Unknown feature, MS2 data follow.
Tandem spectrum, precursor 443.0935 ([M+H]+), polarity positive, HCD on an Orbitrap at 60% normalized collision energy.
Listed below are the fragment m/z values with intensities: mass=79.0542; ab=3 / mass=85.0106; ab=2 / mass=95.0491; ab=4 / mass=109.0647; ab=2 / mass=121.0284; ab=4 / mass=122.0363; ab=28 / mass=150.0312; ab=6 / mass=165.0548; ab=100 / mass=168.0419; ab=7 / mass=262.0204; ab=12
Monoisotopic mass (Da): 442.0866. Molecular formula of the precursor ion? C21H20ClN4O3S+. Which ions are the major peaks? 262.0204 C12H9ClN3S+, 165.0548 C9H9O3+, 121.0284 C7H5O2+, 95.0491 C6H7O+. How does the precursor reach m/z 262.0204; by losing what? C9H11NO3. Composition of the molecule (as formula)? C21H19ClN4O3S. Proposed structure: COc1cccc(C(=O)NCCc2csc3nc(-c4ccc(Cl)cc4)nn23)c1OC.
